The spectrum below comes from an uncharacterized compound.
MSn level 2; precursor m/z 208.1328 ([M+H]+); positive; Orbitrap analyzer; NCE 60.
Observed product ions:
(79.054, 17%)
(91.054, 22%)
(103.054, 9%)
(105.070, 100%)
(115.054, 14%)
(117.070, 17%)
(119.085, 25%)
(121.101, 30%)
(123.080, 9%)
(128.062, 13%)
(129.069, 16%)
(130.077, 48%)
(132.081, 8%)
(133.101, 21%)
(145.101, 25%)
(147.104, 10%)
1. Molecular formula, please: C12H17NO2
2. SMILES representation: Cc1cc(C)c(CC(N)C(=O)O)c(C)c1
3. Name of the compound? 2-Amino-3-(2,4,6-trimethylphenyl)propanoic acid
